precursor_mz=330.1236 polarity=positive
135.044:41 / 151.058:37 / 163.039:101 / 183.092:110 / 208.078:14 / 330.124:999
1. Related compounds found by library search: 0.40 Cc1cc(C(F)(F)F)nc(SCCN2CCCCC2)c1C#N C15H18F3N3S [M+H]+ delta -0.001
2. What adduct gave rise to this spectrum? [M+H]+
3. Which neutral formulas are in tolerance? C20H15N3O2 (-0.3 ppm), C12H19N5O4S (+1.7 ppm), C10H21FN3O6P (+3.4 ppm), C9H18ClF2N7O2 (-4.7 ppm), C9H17F2N5O6 (+5.0 ppm); 30 CHNOPSFCl formulas within 5 ppm
4. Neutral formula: C20H15N3O2
5. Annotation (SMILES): c1ccc(-c2nc3ccccn3c2Nc2ccc3c(c2)OCO3)cc1
6. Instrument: Orbitrap ID-X
7. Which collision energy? 20% (normalized)
